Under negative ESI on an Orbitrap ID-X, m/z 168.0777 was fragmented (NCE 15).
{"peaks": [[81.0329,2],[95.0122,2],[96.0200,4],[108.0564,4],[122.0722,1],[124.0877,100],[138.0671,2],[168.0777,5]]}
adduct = [M-H]-
neutral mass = 169.0851
candidate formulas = C7H11N3O2 (-0.9 ppm)
formula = C7H11N3O2
fragments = 124.0877 C6H10N3-; 108.0564 C5H6N3-; 96.0200 C3H2N3O-
neutral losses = CO2 (carbon dioxide) to 124.0877
rdbe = 4
smiles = CC(C)C(C(=O)O)c1ncn[nH]1
